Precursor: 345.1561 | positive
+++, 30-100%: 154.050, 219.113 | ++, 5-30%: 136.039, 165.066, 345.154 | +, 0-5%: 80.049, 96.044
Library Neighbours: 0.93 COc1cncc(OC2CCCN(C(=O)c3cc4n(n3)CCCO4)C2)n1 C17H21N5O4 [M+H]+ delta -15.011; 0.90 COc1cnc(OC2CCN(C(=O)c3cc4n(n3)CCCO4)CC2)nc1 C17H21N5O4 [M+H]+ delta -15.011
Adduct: [M+H]+
Neutral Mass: 344.1485
Formula: C17H20N4O4
Fragments: 219.113 C12H15N2O2+; 165.066 C8H9N2O2+; 136.039 C7H6NO2+
Smiles: Cn1cccc(C(=O)N2CCCC(Oc3nccnc3OC)C2)c1=O
Instrument: Orbitrap ID-X
Collision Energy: merged NCE 15/20/60
